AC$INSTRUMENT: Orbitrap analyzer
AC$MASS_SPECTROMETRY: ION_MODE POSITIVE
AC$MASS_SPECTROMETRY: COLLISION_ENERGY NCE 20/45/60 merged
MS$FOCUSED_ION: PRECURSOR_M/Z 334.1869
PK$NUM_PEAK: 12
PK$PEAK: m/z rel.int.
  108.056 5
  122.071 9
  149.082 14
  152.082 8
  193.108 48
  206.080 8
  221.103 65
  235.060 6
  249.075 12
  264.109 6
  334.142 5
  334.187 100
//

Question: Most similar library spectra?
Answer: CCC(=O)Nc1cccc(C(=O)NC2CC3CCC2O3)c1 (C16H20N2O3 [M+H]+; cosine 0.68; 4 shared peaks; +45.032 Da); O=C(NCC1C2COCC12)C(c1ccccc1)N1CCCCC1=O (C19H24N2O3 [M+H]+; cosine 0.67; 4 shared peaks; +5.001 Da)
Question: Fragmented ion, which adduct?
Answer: [M+H]+
Question: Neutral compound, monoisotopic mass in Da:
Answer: 333.1801
Question: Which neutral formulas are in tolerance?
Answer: C14H25F2N5S (-0.7 ppm), C12H27F3N3O2P (+1.0 ppm), C16H23N5O3 (-1.4 ppm), C10H24N9O2P (+1.7 ppm), C11H26F3N5OS (-4.2 ppm); 13 CHNOPSFCl formulas within 5 ppm
Question: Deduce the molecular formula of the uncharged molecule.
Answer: C16H23N5O3
Question: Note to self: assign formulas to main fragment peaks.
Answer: 264.109 C11H14N5O3+
Question: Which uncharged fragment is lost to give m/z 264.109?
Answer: C5H10
Question: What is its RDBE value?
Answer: 8
Question: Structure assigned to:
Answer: 8-(2-hydroxyethyl)-3-isopentyl-1,7-dimethyl-1H-imidazo[2,1-f]purine-2,4(3H,8H)-dione
Question: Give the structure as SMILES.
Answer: Cc1cn2c3c(=O)n(CCC(C)C)c(=O)n(C)c3nc2n1CCO
